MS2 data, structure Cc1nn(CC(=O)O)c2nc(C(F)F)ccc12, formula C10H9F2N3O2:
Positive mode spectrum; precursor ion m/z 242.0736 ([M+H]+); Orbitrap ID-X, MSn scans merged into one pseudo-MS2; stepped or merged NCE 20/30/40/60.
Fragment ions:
196.0679 100 C9H8F2N3+
149.0508 9 C8H6FN2+
122.0399 8
168.0493 8
242.0734 7 C10H10F2N3O2+
160.0567 7
92.0494 6
129.0446 6 C8H5N2+
164.0739 5
142.0461 4
117.0571 4
108.0243 4
148.0556 4
176.0618 4 C9H7FN3+
123.0351 4
